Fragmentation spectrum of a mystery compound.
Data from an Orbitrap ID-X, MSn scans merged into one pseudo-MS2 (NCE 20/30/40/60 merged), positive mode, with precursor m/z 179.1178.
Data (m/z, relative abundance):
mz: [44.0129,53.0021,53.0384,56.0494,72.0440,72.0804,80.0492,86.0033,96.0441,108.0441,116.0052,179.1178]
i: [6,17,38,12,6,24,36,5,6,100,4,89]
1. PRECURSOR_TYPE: [M+H]+
2. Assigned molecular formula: C10H14N2O
3. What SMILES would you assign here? CCN(CC)C(=O)c1cccnc1
4. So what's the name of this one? Nikethamide
